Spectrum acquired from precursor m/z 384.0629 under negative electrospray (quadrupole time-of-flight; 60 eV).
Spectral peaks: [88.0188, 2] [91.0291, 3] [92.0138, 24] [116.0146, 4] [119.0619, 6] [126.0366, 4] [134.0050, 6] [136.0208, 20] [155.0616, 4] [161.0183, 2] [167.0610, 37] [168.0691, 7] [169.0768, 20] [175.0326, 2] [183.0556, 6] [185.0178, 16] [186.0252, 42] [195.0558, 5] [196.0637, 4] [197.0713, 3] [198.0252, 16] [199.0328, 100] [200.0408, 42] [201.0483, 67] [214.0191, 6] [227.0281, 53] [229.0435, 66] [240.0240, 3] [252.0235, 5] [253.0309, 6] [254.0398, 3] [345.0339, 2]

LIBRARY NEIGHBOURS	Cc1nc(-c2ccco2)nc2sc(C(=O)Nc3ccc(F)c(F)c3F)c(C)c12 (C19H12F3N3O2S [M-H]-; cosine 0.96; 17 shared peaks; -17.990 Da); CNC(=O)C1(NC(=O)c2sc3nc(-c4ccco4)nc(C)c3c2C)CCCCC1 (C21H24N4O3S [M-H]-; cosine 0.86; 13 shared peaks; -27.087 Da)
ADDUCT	[M-H]-
CANDIDATE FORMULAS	C17H7F4N7 (+0.7 ppm), C19H13F2N3O2S (+1.4 ppm), C12H17ClF5NO5 (-3.5 ppm); 182 CHNOPSFCl formulas within 10 ppm
FORMULA	C19H13F2N3O2S
FRAGMENTS	252.0235 C13H6N3OS-, 229.0435 C12H9N2OS-, 227.0281 C12H7N2OS-, 198.0252 C11H6N2S-, 186.0252 C10H6N2S-, 185.0178 C10H5N2S-, 136.0208 C7H3FNO-, 134.0050 C7HFNO-
SMILES	Cc1nc(-c2ccco2)nc2sc(C(=O)Nc3ccc(F)cc3F)c(C)c12
